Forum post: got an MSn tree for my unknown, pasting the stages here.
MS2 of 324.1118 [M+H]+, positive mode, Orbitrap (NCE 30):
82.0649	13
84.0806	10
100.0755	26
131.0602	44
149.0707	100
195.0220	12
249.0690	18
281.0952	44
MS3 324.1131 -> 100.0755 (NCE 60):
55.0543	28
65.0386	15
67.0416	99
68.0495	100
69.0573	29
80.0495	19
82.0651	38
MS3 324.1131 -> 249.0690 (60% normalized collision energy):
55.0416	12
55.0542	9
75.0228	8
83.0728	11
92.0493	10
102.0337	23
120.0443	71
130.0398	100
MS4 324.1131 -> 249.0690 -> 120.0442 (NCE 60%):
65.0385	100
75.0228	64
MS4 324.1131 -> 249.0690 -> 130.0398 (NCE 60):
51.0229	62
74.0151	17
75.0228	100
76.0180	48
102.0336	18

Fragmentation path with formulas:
C13H18N5O3S+ -(C8H8N4O2S)-> C5H10NO+
What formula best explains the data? C13H17N5O3S
Structure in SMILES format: O=S(=O)(c1cccc(-c2nnnn2C)c1)N1CCC(CO)C1
